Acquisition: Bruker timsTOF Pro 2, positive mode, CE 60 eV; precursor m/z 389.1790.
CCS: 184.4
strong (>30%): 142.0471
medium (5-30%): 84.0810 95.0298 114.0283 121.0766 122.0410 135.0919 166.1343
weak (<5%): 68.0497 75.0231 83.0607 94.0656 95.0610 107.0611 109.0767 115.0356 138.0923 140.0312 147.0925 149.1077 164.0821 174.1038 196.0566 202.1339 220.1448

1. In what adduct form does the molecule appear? [M+H]+
2. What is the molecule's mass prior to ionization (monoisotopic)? 388.1711
3. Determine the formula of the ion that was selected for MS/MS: C20H23F2N4O2+
4. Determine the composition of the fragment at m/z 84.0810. C5H10N+
5. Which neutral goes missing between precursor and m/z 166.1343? C11H7F2NO2
6. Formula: C20H22F2N4O2
7. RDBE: 11
8. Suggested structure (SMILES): Cc1n[nH]cc1C1CCN(C(=O)C2CC(=O)N(c3ccc(F)cc3F)C2)CC1
